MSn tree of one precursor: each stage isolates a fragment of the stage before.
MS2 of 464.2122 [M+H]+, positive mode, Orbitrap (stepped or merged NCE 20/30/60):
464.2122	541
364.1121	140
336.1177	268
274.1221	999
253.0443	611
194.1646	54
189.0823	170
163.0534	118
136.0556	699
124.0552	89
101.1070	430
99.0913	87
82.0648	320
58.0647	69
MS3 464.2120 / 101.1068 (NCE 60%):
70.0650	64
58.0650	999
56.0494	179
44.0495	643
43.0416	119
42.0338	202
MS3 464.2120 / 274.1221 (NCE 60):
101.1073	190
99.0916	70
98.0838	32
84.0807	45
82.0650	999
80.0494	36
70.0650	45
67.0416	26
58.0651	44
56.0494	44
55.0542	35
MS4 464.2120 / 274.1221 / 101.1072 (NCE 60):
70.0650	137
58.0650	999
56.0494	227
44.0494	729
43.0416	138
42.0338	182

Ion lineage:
C22H31FN5O3S+, minus C17H18FN3O3S gives C5H13N2+
C22H31FN5O3S+, minus C11H11FN2 gives C11H20N3O3S+, minus C6H7NO3S gives C5H13N2+
- What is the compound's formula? C22H30FN5O3S
- Please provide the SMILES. Cc1nn(-c2ccc(F)cc2)c(C)c1S(=O)(=O)N1CCC(C(=O)N2CCN(C)CC2)CC1
- Chemical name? 1-(1-{[1-(4-FLUOROPHENYL)-3,5-DIMETHYL-1H-PYRAZOL-4-YL]SULFONYL}PIPERIDINE-4-CARBONYL)-4-METHYLPIPERAZINE
